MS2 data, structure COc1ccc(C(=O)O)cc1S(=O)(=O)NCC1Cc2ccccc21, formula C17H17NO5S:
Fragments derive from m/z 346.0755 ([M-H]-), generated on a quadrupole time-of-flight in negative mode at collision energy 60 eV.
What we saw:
**S, above 30% of base peak** 63.963 [O2S-] 64.971 [HO2S-] 93.035 [C6H5O-] 105.071 [C8H9-] 116.051 [C8H6N-] 130.067 [C9H8N-]
**M, 5-30%** 77.040 [C6H5-] 77.966 [NO2S-] 103.056 [C8H7-] 107.038 121.030 [C7H5O2-] 132.082 [C9H10N-]
CCS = 185.7
